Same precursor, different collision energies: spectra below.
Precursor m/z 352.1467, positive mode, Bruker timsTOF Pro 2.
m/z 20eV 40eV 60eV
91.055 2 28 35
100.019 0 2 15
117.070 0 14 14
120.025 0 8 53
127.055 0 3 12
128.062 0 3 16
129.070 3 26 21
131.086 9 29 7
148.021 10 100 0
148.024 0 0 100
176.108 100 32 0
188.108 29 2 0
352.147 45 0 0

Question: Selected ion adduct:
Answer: [M+H]+
Question: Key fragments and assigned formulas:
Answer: 176.108 C11H14NO+; 148.021 C8H3FNO+; 127.055 C10H7+; 120.025 C7H3FN+; 117.070 C9H9+; 100.019 C7H2N+; 91.055 C7H7+
Question: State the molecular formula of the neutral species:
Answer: C20H18FN3O2
Question: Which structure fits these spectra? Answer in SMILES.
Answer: C1(c2ccccc2)C(CNC(=O)c2ccc(F)c(C#N)c2)CC(=O)N1C
